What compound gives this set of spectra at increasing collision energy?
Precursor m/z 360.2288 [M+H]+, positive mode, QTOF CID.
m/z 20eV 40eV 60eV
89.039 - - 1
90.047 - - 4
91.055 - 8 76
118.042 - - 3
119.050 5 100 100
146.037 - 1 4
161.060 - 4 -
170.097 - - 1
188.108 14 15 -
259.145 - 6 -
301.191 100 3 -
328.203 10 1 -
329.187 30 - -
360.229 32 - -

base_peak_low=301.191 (C18H25N2O2+); base_peak_high=119.050 (C8H7O+)
1. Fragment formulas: 329.187 C19H25N2O3+; 328.203 C19H26N3O2+; 301.191 C18H25N2O2+; 188.108 C12H14NO+; 119.050 C8H7O+; 91.055 C7H7+
2. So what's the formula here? C20H29N3O3
3. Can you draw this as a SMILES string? CNC(=O)C1(COC)CCCN1C(=O)c1cccc(CN2CCCC2)c1
